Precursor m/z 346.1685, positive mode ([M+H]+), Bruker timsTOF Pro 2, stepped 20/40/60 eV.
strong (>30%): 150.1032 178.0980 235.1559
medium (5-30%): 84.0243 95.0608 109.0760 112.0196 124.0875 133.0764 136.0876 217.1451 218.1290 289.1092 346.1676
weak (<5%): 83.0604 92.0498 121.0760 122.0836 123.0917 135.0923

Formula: C17H20FN5O2
Groups: amide; lactam; pyrazole; aryl fluoride
Smiles: Cn1nccc1C1C(NC(=O)c2cc(F)c[nH]2)CCC(=O)N1C1CC1
